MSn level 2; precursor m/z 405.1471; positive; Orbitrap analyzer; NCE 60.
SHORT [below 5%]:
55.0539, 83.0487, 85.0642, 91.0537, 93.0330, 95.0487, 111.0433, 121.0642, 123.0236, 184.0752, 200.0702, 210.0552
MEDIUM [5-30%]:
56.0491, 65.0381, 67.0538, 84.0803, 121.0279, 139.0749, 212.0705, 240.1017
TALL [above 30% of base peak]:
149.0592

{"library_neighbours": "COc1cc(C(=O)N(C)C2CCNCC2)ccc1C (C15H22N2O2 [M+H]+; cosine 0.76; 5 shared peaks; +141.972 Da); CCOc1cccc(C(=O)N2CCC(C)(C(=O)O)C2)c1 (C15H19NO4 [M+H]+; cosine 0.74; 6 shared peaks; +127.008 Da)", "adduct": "[M+H]+", "candidate_formulas": "C16H28F3O4PS (+0.1 ppm), C17H22F2N2O7 (+0.8 ppm), C15H22ClF5N4O (-1.0 ppm), C20H24N2O5S (-1.9 ppm); 81 CHNOPSFCl formulas within 5 ppm", "formula": "C20H24N2O5S", "precursor_ion": "C20H25N2O5S+", "smiles": "CCOc1cccc(C(=O)Nc2ccc(S(=O)(=O)NCC3CCCO3)cc2)c1", "name": "3-ethoxy-N-(4-{[(tetrahydro-2-furanylmethyl)amino]sulfonyl}phenyl)benzamide"}
